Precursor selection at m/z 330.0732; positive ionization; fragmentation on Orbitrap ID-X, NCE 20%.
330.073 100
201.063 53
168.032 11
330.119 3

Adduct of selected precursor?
[M+H]+
MONOISOTOPIC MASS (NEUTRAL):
329.0655
Formulas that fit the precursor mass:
C12H12FN3O7 (0.0 ppm), C13H11ClF3N5 (+1.3 ppm), C14H17FNO3PS (+2.6 ppm), C13H8FN7O3 (-4.1 ppm), C14H20NO2PS2 (-4.2 ppm); 40 CHNOPSFCl formulas within 5 ppm
Deduce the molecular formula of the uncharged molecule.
C13H11ClF3N5
Assign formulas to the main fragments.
201.063 C9H8F3N2+; 168.032 C7H7ClN3+
Functional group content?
pyridine; pyrimidine; trifluoromethyl; aryl chloride
Top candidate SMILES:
FC(F)(F)c1ccnc(N2CC(Nc3ncc(Cl)cn3)C2)c1
